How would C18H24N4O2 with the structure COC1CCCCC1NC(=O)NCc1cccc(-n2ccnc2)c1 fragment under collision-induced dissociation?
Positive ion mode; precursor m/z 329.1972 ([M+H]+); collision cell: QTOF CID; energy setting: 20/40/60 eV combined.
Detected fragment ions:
peak_mz:
200.0830, 329.1983, 158.0843, 157.0769, 98.0968, 174.1035, 130.0656, 81.0700, 297.1709, 130.1232, 217.1088, 156.0690, 144.0691, 145.0760
height:
100, 57, 27, 15, 10, 8, 8, 6, 5, 4, 3, 3, 3, 2
assignment:
C11H10N3O+, C18H25N4O2+, C10H10N2+, C10H9N2+, C6H12N+, C10H12N3+, -, C6H9+, C17H21N4O+, C7H16NO+, C11H13N4O+, C10H8N2+, C9H8N2+, C9H9N2+
